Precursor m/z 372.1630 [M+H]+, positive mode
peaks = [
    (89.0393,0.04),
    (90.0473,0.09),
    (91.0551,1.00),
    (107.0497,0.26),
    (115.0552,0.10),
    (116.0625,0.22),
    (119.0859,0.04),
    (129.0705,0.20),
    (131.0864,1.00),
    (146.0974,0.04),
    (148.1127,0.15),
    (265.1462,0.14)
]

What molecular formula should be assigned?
C21H25NO3S
SMILES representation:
CC1Cc2ccccc2CN1C(=O)Cc1ccc(S(=O)(=O)C(C)C)cc1
Instrument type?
Bruker timsTOF Pro 2
Energy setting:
60 eV
CCS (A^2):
198.2
